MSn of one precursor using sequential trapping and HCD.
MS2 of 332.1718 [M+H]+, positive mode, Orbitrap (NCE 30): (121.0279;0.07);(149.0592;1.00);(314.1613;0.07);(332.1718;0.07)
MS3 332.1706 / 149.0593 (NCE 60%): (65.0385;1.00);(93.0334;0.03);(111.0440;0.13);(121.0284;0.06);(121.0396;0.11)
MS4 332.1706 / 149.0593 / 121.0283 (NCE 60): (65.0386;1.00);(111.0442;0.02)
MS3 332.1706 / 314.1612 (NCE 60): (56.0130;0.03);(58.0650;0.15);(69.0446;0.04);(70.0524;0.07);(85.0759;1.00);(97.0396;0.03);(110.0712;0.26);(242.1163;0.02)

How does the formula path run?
C16H22N5O3+, minus C7H13N5O gives C9H9O2+, minus C2H4 gives C7H5O2+
C16H22N5O3+, minus H2O gives C16H20N5O2+
Q: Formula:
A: C16H21N5O3
Q: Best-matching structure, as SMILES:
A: CCOc1ccc(C(=O)NCc2nc(OC)nc(N(C)C)n2)cc1
